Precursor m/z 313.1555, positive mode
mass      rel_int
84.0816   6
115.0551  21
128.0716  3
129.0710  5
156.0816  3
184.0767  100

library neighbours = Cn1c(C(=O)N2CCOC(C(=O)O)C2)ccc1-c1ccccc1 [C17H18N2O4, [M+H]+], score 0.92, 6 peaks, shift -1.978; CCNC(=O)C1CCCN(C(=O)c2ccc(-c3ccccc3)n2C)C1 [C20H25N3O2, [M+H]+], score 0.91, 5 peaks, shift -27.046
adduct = [M+H]+
formula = C18H20N2O3
smiles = Cn1c(C(=O)N2CCC(C)(C(=O)O)C2)ccc1-c1ccccc1
name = 3-methyl-1-(1-methyl-5-phenyl-1H-pyrrole-2-carbonyl)pyrrolidine-3-carboxylic acid
instrument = Bruker timsTOF Pro 2
collision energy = 40 eV
ccs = 175.7
